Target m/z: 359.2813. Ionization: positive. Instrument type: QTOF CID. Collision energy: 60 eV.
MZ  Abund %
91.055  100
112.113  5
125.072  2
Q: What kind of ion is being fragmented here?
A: [M+H]+
Q: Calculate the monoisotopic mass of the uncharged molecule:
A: 358.2733
Q: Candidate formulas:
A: C21H34N4O (+2.1 ppm), C19H39N2O2P (-2.5 ppm), C14H31FN10 (+6.4 ppm); 11 CHNOPSFCl formulas within 10 ppm
Q: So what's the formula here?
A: C21H34N4O
Q: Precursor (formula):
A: C21H35N4O+
Q: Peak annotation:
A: 112.113 C7H14N+, 91.055 C7H7+
Q: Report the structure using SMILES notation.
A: CC1CC(N(C)C(=O)NCC2CCCN2Cc2ccccc2)CCN1C
